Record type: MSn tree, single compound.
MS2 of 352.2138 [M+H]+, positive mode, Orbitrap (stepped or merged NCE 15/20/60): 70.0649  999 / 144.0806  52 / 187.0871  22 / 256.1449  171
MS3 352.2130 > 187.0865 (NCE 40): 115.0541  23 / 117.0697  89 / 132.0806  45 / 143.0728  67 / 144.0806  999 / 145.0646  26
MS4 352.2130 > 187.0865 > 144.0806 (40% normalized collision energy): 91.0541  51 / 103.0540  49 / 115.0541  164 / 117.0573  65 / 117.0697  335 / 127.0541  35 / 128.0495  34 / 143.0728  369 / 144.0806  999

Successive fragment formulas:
C20H26N5O+ -(C9H15N3)-> C11H11N2O+ -(CHNO)-> C10H10N+
Formula	C20H25N5O
Name	2-(3,5-dimethyl-1H-pyrazol-4-yl)-N-[2-(1H-indol-3-yl)ethyl]pyrrolidine-1-carboxamide
Smiles	Cc1n[nH]c(C)c1C1CCCN1C(=O)NCCc1c[nH]c2ccccc12
